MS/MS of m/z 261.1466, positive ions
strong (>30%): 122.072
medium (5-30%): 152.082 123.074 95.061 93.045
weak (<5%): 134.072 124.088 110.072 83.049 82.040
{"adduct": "[M+H]+", "neutral_mass": "260.1386", "formula": "C12H16N6O", "groups": "pyrimidine", "smiles": "C1(c2ncn[nH]2)OCCC1CNc1ncc(C)cn1", "instrument": "Bruker timsTOF Pro 2", "collision_energy": "40 eV", "ccs": "155.3"}
